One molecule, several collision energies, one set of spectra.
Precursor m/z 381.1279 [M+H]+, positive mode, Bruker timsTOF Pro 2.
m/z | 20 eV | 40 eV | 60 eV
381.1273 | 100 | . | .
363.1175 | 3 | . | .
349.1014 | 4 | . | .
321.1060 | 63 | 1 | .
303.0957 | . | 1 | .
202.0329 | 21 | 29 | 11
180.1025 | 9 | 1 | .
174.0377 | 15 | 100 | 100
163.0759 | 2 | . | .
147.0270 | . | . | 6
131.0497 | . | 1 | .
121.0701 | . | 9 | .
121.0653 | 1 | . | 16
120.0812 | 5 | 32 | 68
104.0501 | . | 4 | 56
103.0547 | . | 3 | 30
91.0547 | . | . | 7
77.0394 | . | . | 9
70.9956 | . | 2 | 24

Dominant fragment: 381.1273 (C21H21N2O3S+) at low energy, 174.0377 (C10H8NS+) at high energy.
FRAGMENTS: 321.1060 C19H17N2OS+, 202.0329 C11H8NOS+, 174.0377 C10H8NS+, 121.0653 C8H9O+, 120.0812 C8H10N+, 103.0547 C8H7+
FORMULA: C21H20N2O3S
NAME: methyl (2S)-3-phenyl-2-[2-(2-phenyl-1,3-thiazol-4-yl)acetamido]propanoate
SMILES: COC(=O)C(Cc1ccccc1)NC(=O)Cc1csc(-c2ccccc2)n1
